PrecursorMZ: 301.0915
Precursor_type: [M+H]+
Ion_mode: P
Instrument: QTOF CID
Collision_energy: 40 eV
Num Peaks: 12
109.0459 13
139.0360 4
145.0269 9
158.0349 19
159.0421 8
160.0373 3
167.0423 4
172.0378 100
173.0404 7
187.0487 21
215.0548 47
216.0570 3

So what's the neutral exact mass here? 300.0834. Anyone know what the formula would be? C12H11F3N4O2. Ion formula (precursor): C12H12F3N4O2+. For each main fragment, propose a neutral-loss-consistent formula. 215.0548 C8H6F3N4+, 145.0269 C7H4F3+. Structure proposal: CCC(C(=O)O)n1nnc(-c2cccc(C(F)(F)F)c2)n1. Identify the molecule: 2-{5-[3-(trifluoromethyl)phenyl]-2H-1,2,3,4-tetrazol-2-yl}butanoic acid.
